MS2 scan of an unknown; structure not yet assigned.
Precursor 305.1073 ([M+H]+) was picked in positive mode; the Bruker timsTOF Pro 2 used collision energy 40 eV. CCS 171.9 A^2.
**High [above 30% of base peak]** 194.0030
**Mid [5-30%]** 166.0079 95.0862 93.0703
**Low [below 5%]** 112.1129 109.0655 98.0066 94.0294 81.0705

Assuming [M+H]+, what neutral mass results? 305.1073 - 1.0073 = 304.1000 Da.
Accurate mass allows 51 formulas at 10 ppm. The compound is C14H16N4O2S (+2.1 ppm, 9 rings plus double bonds).
Going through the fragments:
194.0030 C7H4N3O2S+, loss of C7H13N
166.0079 C6H4N3OS+, loss of C8H13NO
95.0862 C7H11+, loss of C7H6N4O2S
93.0703 C7H9+, loss of C7H8N4O2S
81.0705 C6H9+, loss of C8H8N4O2S
We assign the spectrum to N-[5-(furan-2-yl)-1,3,4-thiadiazol-2-yl]-6-azaspiro[3.4]octane-6-carboxamide, formula C14H16N4O2S, SMILES N1(C(=O)Nc2nnc(-c3ccco3)s2)CCC2(CCC2)C1.
